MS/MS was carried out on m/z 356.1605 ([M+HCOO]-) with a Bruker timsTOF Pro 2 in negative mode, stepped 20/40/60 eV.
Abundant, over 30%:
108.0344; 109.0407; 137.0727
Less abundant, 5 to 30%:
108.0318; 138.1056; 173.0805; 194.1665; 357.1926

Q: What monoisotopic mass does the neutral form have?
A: 311.1634
Q: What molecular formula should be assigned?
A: C18H21N3O2
Q: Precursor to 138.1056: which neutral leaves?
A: C12H10O4
Q: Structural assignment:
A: CCOc1ncccc1NC(=O)NC(c1ccccc1)C1CC1
